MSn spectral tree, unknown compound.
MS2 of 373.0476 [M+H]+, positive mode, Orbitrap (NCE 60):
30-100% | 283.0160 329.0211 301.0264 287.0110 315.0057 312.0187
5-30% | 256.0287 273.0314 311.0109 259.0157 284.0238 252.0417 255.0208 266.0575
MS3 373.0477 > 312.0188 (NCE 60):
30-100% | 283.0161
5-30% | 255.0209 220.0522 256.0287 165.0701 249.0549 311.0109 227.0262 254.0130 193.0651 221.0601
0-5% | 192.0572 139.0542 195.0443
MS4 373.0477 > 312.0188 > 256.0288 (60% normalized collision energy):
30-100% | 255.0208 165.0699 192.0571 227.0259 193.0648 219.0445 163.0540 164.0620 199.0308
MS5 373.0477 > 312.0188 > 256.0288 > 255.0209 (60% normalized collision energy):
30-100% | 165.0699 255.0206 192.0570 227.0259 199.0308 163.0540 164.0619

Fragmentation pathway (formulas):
C19H14ClO6+ -(C2H5O2)-> C17H9ClO4+ -(C2O2)-> C15H9ClO2+ -(H)-> C15H8ClO2+
FORMULA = C19H13ClO6
NP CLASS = Polyketides / Xanthones
SMILES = c12c(OC)c3c(cc1oc1ccc(Cl)c(OC)c1c2=O)OC1OC=CC31
NAME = Austocystin A
REPORTED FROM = Aspergillus ustus
